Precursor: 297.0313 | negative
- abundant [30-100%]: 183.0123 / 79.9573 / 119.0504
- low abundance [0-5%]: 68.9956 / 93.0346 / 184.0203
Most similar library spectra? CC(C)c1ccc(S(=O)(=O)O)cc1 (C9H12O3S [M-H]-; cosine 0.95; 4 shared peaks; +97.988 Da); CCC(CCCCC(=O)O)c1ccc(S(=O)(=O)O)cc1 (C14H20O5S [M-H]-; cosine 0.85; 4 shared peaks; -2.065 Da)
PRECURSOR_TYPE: [M-H]-
Mass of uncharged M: 298.0388
So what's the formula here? C12H12Cl2N4O
Report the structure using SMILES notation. CCn1cnnc1NC(=O)Cc1ccc(Cl)c(Cl)c1
Instrument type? Orbitrap ID-X, MSn scans merged into one pseudo-MS2
Which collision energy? NCE 20/40/60 merged
